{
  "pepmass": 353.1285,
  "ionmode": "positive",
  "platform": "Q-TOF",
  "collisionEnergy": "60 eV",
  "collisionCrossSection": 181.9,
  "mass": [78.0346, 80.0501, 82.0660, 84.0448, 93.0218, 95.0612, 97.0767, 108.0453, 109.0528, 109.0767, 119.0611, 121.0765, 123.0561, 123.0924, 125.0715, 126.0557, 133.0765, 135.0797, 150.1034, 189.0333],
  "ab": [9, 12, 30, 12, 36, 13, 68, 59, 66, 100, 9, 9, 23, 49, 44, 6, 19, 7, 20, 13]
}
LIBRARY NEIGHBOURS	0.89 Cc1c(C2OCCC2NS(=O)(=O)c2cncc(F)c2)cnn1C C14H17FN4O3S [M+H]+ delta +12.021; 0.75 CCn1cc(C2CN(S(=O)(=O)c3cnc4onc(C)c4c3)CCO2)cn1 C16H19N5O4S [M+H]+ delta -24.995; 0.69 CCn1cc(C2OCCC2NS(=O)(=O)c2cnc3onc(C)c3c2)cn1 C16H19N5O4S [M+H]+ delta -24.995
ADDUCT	[M+H]+
CANDIDATE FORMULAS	C15H26ClFN2S2 (+0.6 ppm), C15H20N4O4S (+2.0 ppm), C11H20N4O9 (-5.1 ppm), C18H22FO4P (-7.8 ppm), C12H21F5N2O2S (-9.0 ppm); 88 CHNOPSFCl formulas within 10 ppm
FORMULA	C15H20N4O4S
FRAGMENTS	109.0767 C6H9N2+; 108.0453 C6H6NO+; 97.0767 C5H9N2+
GROUPS	methoxy, sulfonamide, pyridine, pyrazole
NAME	N-[(2R,3S)-2-(1,5-dimethyl-1H-pyrazol-4-yl)oxolan-3-yl]-5-methoxypyridine-3-sulfonamide
SMILES	COc1cncc(S(=O)(=O)NC2CCOC2c2cnn(C)c2C)c1
